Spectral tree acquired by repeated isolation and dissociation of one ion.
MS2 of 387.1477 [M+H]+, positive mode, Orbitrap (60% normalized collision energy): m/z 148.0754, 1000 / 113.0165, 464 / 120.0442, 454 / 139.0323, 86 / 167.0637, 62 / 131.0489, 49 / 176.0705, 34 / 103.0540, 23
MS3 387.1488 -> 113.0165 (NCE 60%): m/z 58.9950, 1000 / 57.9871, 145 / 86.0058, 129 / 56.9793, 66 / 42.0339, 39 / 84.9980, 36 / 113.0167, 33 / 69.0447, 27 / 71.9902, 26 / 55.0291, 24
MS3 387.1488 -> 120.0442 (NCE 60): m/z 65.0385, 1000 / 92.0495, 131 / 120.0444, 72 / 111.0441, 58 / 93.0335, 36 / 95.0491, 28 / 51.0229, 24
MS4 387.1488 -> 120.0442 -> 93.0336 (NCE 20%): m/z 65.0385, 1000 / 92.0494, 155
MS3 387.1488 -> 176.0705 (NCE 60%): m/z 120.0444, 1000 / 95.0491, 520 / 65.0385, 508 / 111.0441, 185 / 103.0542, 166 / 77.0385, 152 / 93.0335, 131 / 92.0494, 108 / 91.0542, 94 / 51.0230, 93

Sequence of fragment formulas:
C19H23N4O3S+ -(C15H18N2O3)-> C4H5N2S+
C19H23N4O3S+ -(C12H17N3O2S)-> C7H6NO+ -(CHN)-> C6H5O+
C19H23N4O3S+ -(C9H13N3OS)-> C10H10NO2+
- Which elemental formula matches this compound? C19H22N4O3S
- Give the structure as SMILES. CC1Oc2ccccc2N(CC(=O)NC2CCN(c3nccs3)CC2)C1=O
